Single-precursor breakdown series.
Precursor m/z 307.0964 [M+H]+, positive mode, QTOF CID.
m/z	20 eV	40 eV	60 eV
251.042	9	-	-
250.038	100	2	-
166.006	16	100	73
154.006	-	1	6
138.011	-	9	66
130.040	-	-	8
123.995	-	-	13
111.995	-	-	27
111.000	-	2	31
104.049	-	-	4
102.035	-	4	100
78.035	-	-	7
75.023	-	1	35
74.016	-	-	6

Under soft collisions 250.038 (C11H9ClN3O2+) leads; under hard collisions 102.035 (C7H4N+) leads.
formula: C14H15ClN4O2
name: 2-chloro-N-cyclopropyl-4-{[(3-methyl-1,2,4-oxadiazol-5-yl)methyl]amino}benzamide
smiles: Cc1noc(CNc2ccc(C(=O)NC3CC3)c(Cl)c2)n1
